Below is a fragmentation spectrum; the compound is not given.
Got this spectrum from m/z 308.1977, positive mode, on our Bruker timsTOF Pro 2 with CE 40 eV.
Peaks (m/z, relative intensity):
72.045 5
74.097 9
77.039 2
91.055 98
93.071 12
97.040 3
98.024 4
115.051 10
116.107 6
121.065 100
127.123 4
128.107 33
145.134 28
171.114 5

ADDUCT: [M+H]+
NEUTRAL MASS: 307.1896
PRECURSOR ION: C16H26N3O3+
FRAGMENTS: 145.134 C7H17N2O+; 128.107 C7H14NO+; 121.065 C8H9O+; 93.071 C7H9+; 91.055 C7H7+
FORMULA: C16H25N3O3
SMILES: CCC(C)NC(=O)CCNC(=O)NCc1ccccc1OC
